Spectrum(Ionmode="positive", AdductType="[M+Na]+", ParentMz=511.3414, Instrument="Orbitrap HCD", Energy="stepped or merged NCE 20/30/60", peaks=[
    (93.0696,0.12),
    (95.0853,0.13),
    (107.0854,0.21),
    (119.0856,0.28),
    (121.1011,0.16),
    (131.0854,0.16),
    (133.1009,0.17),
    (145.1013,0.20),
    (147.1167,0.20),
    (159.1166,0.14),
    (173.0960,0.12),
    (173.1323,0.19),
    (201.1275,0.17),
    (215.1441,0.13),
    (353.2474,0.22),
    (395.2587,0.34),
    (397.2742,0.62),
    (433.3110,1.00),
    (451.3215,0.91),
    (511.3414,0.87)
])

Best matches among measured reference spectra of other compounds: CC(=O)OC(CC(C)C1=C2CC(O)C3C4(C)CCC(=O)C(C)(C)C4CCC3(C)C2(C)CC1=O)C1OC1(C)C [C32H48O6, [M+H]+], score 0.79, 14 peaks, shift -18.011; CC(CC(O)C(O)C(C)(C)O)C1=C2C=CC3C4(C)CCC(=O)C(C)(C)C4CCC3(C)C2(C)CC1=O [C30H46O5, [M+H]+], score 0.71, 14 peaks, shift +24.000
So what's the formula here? C30H48O5
Superclass/class: Triterpenoids
What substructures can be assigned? ketone; alcohol; steroid-type tetracycle
2D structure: CC1(C)C(=O)CCC2(C)C1CCC1(C)C2C(O)CC2=C3C(C)CC(C(O)C(C)(C)O)OC3CC21C
What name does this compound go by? alisol F
